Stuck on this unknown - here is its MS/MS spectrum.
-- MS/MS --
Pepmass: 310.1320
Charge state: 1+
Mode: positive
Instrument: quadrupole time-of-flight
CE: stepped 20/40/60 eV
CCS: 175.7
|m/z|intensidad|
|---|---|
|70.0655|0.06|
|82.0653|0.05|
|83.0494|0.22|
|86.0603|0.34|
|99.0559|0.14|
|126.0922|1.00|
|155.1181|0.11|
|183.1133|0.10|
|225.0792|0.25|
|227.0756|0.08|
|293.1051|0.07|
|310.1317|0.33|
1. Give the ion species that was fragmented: [M+H]+
2. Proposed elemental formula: C15H20ClN3O2
3. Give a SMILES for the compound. CC1(C)CC(=O)NCCN1CC(=O)Nc1ccc(Cl)cc1
